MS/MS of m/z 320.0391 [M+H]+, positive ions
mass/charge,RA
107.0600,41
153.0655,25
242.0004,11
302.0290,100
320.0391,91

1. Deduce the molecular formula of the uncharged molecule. C14H14BrN3O
2. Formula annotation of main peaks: 302.0290 C14H13BrN3+, 107.0600 C6H7N2+
3. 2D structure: Cc1cc(NC(=O)c2ncnc(C)c2C)ccc1Br
4. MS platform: Orbitrap ID-X
5. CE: NCE 20%
